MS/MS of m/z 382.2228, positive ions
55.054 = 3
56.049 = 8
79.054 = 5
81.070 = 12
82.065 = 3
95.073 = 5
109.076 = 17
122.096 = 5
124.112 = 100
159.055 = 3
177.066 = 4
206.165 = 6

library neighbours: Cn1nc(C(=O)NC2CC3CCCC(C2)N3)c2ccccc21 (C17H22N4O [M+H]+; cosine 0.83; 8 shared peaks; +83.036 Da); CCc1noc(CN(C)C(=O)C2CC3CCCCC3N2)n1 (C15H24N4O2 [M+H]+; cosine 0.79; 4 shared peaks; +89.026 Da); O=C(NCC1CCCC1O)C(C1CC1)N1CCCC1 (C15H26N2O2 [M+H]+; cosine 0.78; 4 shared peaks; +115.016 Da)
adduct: [M+H]+
candidate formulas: C16H28ClN9 (-0.3 ppm), C17H32FNO7 (-2.0 ppm), C21H27N5O2 (-2.5 ppm), C14H32N5O5P (+3.7 ppm), C16H30F3N5S (-4.9 ppm); 19 CHNOPSFCl formulas within 5 ppm
formula: C21H27N5O2
precursor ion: C21H28N5O2+
smiles: COc1ccc2c(=O)n(CC3CCN(CCn4cc(C)cn4)CC3)cnc2c1
instrument: Orbitrap ID-X
collision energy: NCE 60
